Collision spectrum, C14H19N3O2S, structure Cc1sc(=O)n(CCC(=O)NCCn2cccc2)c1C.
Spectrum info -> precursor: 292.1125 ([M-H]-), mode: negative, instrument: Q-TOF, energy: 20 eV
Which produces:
DOMINANT (over 30%): 128.0178 [C5H6NOS-], 292.1111 [C14H18N3O2S-]
INTERMEDIATE (5 to 30%): 163.0879 [C9H11N2O-], 163.0917
MINOR (up to 5%): 66.0354 [C4H4N-], 156.0478 [C7H10NOS-]
Ion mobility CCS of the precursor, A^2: 170.5
